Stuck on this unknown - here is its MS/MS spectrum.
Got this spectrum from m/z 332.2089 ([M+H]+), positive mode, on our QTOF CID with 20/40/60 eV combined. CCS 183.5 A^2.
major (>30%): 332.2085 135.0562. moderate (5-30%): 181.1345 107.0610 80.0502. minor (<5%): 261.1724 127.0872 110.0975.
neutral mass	331.2008
precursor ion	C17H26N5O2+
fragments	181.1345 C10H17N2O+; 135.0562 C7H7N2O+; 107.0610 C6H7N2+; 80.0502 C5H6N+
formula	C17H25N5O2
rdbe	8
groups	amide, lactam, tertiary amine, aniline nitrogen, pyridine, piperidine
name	N-[1-(1-methyl-2-oxopyrrolidin-3-yl)piperidin-4-yl]-6-(methylamino)pyridine-3-carboxamide
smiles	CNc1ccc(C(=O)NC2CCN(C3CCN(C)C3=O)CC2)cn1
